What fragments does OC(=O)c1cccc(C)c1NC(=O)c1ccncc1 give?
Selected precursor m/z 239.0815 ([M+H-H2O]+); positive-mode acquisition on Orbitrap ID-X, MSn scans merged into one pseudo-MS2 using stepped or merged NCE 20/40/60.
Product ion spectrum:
51.0229, 15; 77.0385, 14 <C6H5+>; 78.0337, 8 <C5H4N+>; 79.0415, 10 <C5H5N+>; 80.0492, 6 <C5H6N+>; 95.0491, 12 <C6H7O+>; 104.0494, 26 <C7H6N+>; 105.0446, 9 <C6H5N2+>; 106.0287, 5 <C6H4NO+>; 160.0393, 34 <C9H6NO2+>; 166.0653, 6; 167.0730, 5; 211.0867, 34 <C13H11N2O+>; 239.0815, 100 <C14H11N2O2+>
